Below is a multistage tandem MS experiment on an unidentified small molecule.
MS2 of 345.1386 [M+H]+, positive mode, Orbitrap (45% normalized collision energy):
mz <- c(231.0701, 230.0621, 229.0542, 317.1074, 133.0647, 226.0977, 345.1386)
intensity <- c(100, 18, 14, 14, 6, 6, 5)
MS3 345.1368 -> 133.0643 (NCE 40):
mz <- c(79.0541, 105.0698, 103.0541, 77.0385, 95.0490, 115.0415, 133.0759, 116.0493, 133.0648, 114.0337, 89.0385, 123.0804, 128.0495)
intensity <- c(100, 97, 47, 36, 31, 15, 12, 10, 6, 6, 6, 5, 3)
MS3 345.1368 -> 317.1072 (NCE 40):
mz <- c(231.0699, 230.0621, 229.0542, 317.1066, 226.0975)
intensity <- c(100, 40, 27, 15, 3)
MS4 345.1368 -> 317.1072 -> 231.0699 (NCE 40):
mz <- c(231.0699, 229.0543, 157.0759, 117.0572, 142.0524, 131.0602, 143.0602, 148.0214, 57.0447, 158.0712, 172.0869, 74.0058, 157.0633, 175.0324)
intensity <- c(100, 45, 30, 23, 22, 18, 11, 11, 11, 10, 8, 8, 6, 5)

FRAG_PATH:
C17H21N4O2S+ -(C2H4)-> C15H17N4O2S+ -(C4H6O2)-> C11H11N4S+
- What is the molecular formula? C17H20N4O2S
- Write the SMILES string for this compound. CCOC(=O)C(CC)Sc1nnc(-c2c[nH]c3ccccc23)n1C
